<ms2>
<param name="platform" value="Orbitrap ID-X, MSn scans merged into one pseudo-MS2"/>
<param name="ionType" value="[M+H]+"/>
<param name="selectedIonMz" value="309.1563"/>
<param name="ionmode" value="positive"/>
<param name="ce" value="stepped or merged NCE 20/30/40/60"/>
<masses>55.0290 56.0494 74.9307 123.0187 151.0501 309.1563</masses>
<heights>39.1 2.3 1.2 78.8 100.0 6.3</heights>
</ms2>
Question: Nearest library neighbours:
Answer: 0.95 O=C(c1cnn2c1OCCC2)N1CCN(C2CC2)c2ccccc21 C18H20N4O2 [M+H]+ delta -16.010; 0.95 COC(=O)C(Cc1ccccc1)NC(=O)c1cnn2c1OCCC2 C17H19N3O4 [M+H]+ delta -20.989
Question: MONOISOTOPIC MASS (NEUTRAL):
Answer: 308.1485
Question: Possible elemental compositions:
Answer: C14H20N4O4 (+1.8 ppm), C11H21FN4O5 (-1.9 ppm), C15H16N8 (-2.5 ppm), C12H22F2N4OS (+2.5 ppm), C9H21ClN8O2 (+4.6 ppm); 12 CHNOPSFCl formulas within 5 ppm
Question: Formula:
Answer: C14H20N4O4
Question: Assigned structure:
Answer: CCOC(=O)N1CCN(C(=O)c2cnn3c2OCCC3)CC1
